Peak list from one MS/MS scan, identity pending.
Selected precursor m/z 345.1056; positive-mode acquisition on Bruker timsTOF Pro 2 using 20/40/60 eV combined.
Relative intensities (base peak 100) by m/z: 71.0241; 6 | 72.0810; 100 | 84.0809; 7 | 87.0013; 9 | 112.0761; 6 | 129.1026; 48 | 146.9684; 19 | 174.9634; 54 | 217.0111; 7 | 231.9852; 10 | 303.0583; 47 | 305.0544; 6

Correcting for [M+H]+, the parent compound comes out at 345.1056 - 1.0073 = 344.0983 Da.
Against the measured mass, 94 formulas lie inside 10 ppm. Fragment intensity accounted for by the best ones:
C10H21N2O9P -0.4 ppm, 89%
C13H20N4O3S2 +1.9 ppm, 98%
C9H16F3N6O3P +2.8 ppm, 96%
C12H22ClFN2O4S +3.0 ppm, 96%
C11H22FN2O5PS +3.5 ppm, 96%
Fragment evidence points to C13H20N4O3S2; deviation +1.9 ppm, 6 rings plus double bonds.
Explaining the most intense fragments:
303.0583 C10H15N4O3S2+, loss of propene (C3H6)
231.9852 C6H6N3O3S2+, loss of C7H15N
174.9634 C4H3N2O2S2+, loss of C9H18N2O
146.9684 C3H3N2OS2+, loss of C10H18N2O2
129.1026 C6H13N2O+, loss of C7H8N2O2S2
87.0013 C2H3N2S+, loss of C11H18N2O3S
72.0810 C4H10N+, loss of C9H11N3O3S2
Record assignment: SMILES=CC(C)Oc1nnc(SCC(=O)NCC(=O)N2CCCC2)s1; formula=C13H20N4O3S2
